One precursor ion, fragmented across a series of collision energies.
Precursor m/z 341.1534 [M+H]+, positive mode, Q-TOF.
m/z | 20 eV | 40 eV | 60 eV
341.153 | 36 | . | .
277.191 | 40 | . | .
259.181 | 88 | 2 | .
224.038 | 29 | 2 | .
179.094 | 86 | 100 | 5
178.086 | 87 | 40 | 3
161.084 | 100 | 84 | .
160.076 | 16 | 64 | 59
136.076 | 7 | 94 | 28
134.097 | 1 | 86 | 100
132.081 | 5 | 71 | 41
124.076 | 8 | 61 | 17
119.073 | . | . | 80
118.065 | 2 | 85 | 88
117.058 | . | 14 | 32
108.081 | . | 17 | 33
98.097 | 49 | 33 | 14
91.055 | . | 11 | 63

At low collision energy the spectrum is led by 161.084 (C10H11NO+); at high energy, 134.097 (C9H12N+) takes over.
Fragments: 224.038 C10H10NO3S+; 179.094 C10H13NO2+; 178.086 C10H12NO2+; 161.084 C10H11NO+; 160.076 C10H10NO+; 136.076 C8H10NO+; 134.097 C9H12N+; 132.081 C9H10N+
Formula: C16H24N2O4S
Name: 3-{3-[(azepane-1-sulfonyl)(methyl)amino]phenyl}propanoic acid
Smiles: C(=O)(O)CCc1cccc(N(C)S(=O)(=O)N2CCCCCC2)c1
